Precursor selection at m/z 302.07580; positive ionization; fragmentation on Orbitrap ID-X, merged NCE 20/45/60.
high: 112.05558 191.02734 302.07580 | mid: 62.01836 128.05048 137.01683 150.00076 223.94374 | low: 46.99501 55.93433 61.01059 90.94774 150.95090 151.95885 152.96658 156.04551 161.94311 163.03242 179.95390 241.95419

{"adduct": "[M+H]+", "formula": "C15H12FN3OS", "smiles": "Cc1nc2cc(NC(=O)c3ncc(F)cc3C)ccc2s1"}
